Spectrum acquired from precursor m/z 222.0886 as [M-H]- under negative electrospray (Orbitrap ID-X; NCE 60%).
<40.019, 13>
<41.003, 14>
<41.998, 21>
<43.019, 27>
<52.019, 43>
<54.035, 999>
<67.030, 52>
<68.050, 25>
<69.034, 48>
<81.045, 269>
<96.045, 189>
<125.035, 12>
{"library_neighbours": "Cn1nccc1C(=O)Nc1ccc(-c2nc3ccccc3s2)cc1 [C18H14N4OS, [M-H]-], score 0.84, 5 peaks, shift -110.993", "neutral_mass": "223.0957", "formula": "C10H13N3O3", "fragments": "96.045 C5H6NO-; 81.045 C4H5N2-; 69.034 C4H5O-; 67.030 C3H3N2-; 54.035 C3H4N-; 52.019 C3H2N-", "smiles": "Cn1nccc1C(=O)N1CCCC1C(=O)O"}
